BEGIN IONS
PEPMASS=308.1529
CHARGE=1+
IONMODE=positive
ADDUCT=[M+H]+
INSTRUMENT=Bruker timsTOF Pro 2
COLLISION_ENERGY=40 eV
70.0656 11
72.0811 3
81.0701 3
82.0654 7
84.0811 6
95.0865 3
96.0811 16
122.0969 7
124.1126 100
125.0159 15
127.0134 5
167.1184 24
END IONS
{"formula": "C16H22ClN3O", "name": "3-[(2-chlorophenyl)methyl]-1-(1-cyclopropylpiperidin-4-yl)urea", "smiles": "O=C(NCc1ccccc1Cl)NC1CCN(C2CC2)CC1"}
